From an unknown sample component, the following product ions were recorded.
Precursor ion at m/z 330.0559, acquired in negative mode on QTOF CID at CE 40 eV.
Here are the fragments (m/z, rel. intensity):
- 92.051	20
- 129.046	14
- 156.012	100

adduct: [M-H]-
fragments: 156.012 C6H6NO2S-; 129.046 C8H5N2-
formula: C15H13N3O4S
groups: carboxylic acid, sulfonamide, benzene ring, imidazole
smiles: C(=O)(O)c1ccc2[nH]c(CNS(=O)(=O)c3ccccc3)nc2c1
